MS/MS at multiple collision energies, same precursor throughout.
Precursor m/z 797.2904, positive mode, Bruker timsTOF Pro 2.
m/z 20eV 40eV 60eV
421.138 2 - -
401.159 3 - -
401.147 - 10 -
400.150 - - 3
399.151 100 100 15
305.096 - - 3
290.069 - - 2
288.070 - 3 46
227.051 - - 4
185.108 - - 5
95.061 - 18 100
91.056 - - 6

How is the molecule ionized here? [2M+H]+. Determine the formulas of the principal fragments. 95.061 C5H7N2+. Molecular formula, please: C20H22N4O3S. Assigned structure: c1ccccc1CNS(=O)(=O)c1ccc(C)c(C(=O)NC(C)c2ncc[nH]2)c1. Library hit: 5-(benzylsulfamoyl)-N-[1-(1H-imidazol-2-yl)ethyl]-2-methylbenzamide.
